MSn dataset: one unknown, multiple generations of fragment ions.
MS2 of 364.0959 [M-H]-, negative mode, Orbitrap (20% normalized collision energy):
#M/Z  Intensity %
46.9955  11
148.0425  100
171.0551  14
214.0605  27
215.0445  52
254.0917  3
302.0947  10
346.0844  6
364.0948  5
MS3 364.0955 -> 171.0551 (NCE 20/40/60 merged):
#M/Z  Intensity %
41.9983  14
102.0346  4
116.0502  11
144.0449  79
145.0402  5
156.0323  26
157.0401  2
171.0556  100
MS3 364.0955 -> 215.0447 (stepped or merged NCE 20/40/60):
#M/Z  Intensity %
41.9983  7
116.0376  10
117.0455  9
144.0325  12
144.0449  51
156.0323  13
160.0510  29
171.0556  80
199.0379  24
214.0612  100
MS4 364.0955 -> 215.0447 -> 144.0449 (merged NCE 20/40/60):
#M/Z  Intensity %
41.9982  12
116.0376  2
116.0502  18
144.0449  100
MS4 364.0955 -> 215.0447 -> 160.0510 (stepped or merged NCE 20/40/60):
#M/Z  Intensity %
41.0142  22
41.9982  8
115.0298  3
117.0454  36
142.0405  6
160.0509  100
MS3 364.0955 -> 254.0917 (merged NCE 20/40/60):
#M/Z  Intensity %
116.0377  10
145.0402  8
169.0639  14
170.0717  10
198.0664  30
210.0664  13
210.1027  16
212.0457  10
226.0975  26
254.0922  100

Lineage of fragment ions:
C16H18N3O5S- -(C6H11NO4S)-> C10H7N2O-
C16H18N3O5S- -(C5H11NO2S)-> C11H7N2O3-
C16H18N3O5S- -(C2H6O3S)-> C14H12N3O2-
FORMULA: C16H19N3O5S
NAME: EiM07-17664
SMILES: CSCCC(NC(=O)C(C)n1c(=O)[nH]c2ccccc2c1=O)C(=O)O
